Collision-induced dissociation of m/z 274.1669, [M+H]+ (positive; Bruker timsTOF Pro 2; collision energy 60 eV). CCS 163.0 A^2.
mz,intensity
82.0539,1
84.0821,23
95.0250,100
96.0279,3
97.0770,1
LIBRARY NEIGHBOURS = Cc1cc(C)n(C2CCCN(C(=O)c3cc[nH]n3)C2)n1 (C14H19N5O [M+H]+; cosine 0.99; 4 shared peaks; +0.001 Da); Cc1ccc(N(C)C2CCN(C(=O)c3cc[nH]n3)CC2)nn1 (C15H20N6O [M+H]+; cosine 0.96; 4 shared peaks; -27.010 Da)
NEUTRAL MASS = 273.1590
FORMULA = C14H19N5O
GROUPS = amide; piperidine; imidazole; pyrazole
SMILES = CCc1nccn1C1CCCN(C(=O)c2cc[nH]n2)C1
